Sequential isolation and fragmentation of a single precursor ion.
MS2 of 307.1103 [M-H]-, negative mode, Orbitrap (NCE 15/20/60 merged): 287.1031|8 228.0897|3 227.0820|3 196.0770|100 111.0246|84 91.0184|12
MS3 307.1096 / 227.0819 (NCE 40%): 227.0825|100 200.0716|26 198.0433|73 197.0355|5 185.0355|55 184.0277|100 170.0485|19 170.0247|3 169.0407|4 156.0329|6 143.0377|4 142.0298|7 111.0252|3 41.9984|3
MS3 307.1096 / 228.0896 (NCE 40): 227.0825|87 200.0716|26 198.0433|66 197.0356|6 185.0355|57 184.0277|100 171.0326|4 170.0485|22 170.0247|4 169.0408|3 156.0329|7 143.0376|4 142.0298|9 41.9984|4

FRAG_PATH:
C15H16FN2O4-, minus C2H5FO2 gives C13H11N2O2-
C15H16FN2O4-, minus C2H4FO2 gives C13H12N2O2-
Provide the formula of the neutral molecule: C15H17FN2O4
What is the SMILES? CCCN(C(=O)c1c(O)cccc1F)C1CC(=O)N(C)C1=O
